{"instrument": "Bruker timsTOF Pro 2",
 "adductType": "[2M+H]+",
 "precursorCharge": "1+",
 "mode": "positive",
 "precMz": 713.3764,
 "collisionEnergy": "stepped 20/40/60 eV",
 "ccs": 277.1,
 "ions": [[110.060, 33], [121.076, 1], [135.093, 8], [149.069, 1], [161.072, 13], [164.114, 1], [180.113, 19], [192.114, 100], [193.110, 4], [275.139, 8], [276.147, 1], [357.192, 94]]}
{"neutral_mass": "356.1848", "formula": "C19H24N4O3", "fragments": "357.192 C19H25N4O3+; 192.114 C10H14N3O+; 110.060 C6H8NO+", "groups": "amide, lactam, benzene ring, pyrazole", "smiles": "Cc1ccc(OCC(=O)NCC2CC(=O)N(C)C2c2cnn(C)c2)cc1", "name": "N-{[(2R,3S)-1-methyl-2-(1-methyl-1H-pyrazol-4-yl)-5-oxopyrrolidin-3-yl]methyl}-2-(4-methylphenoxy)acetamide"}
